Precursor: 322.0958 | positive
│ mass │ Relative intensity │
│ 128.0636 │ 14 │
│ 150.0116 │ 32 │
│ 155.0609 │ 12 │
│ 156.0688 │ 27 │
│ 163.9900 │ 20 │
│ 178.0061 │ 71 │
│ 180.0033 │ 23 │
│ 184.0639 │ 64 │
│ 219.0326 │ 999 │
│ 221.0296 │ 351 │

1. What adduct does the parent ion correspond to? [M+H]+
2. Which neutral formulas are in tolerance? C15H16ClN3O3 (+1.6 ppm), C13H18ClF2N3S (+2.2 ppm), C21H11N3O (-5.3 ppm), C8H10F3N9O2 (-7.6 ppm); 68 CHNOPSFCl formulas within 10 ppm
3. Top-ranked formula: C15H16ClN3O3
4. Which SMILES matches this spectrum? CC(CNC(=O)c1cn(C)nc1-c1ccccc1Cl)C(=O)O
5. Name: 3-{[3-(2-chlorophenyl)-1-methyl-1H-pyrazol-4-yl]formamido}-2-methylpropanoic acid
6. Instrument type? Bruker timsTOF Pro 2
7. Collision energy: 40 eV
8. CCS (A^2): 168.3
